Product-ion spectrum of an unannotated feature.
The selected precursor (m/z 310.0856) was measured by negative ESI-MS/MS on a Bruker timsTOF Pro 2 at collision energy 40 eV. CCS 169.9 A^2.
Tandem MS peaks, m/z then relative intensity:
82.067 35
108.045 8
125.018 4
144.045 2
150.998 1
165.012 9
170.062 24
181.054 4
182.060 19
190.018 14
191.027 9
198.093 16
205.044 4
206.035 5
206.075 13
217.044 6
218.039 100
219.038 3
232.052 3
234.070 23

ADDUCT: [M-H]-
FORMULA: C15H18ClNO4
NAME: 1-(3-chloro-2-methylbenzoyl)-2-(methoxymethyl)pyrrolidine-2-carboxylic acid
SMILES: COCC1(C(=O)O)CCCN1C(=O)c1cccc(Cl)c1C
